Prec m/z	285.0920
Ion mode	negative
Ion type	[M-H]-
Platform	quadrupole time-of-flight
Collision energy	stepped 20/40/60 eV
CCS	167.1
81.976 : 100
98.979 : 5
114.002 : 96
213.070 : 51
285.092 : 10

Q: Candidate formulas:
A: C12H18N2O4S (+1.9 ppm), C10H21ClFN2O2P (-7.1 ppm), C9H22N2O4S2 (-9.9 ppm); 42 CHNOPSFCl formulas within 10 ppm
Q: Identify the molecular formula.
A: C12H18N2O4S
Q: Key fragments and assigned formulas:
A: 213.070 C9H13N2O2S-; 114.002 C4H4NOS-; 81.976 C3NS-
Q: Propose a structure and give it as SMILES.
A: CC(C)CN(CCC(=O)O)C(=O)c1cc(OC)ns1
Q: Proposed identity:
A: 3-[1-(3-methoxy-1,2-thiazol-5-yl)-N-(2-methylpropyl)formamido]propanoic acid
